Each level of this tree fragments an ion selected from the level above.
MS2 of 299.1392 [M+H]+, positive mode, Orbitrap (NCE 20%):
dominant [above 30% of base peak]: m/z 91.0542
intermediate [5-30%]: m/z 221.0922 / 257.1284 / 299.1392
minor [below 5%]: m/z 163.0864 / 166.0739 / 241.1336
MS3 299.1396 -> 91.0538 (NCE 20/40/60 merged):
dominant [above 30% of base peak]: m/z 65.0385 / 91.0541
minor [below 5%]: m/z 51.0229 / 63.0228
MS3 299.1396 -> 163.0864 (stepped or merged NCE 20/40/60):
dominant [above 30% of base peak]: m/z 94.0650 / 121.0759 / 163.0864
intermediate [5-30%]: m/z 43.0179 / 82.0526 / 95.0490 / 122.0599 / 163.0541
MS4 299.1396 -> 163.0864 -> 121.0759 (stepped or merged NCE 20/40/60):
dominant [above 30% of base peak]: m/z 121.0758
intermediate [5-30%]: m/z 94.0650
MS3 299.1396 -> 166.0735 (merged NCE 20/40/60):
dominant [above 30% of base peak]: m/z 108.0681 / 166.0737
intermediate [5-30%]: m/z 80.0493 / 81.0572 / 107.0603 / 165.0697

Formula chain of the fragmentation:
C17H19N2O3+ -(C10H12N2O3)-> C7H7+
C17H19N2O3+ -(C8H8O2)-> C9H11N2O+ -(C2H2O)-> C7H9N2+
C17H19N2O3+ -(C9H9O)-> C8H10N2O2+
What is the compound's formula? C17H18N2O3. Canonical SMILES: CC(=O)Nc1ccc(NC(=O)COCc2ccccc2)cc1.
